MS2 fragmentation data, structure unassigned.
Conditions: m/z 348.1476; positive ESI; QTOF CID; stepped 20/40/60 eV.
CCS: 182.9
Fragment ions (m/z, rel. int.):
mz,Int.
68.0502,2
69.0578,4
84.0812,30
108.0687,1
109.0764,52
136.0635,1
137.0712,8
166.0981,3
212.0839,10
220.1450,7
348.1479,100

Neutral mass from [M+H]+: 348.1476 - 1.0073 = 347.1403 Da.
Elemental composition C18H22ClN3O2 (+0.8 ppm, RDBE 9), picked from 64 formulas within 10 ppm.
Formulas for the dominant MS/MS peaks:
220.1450 C12H18N3O+, loss of C6H5ClO
212.0839 C11H15ClNO+, loss of C7H8N2O
137.0712 C7H9N2O+, loss of C11H14ClNO
109.0764 C6H9N2+, loss of C12H14ClNO2
84.0812 C5H10N+, loss of C13H13ClN2O2; tetrahydropyridinium (piperidine type)
69.0578 C4H7N+, loss of C14H16ClN2O2
Structural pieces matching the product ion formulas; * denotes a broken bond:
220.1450 *C1CCCN(C(=O)Cc2c(C)n[nH]c2C)C1
212.0839 *N1CCCC(Oc2ccccc2Cl)C1
137.0712 *C(=O)Cc1c(C)n[nH]c1C
109.0764 *Cc1c(C)n[nH]c1C
The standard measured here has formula C18H22ClN3O2 and structure Cc1n[nH]c(C)c1CC(=O)N1CCCC(Oc2ccccc2Cl)C1.
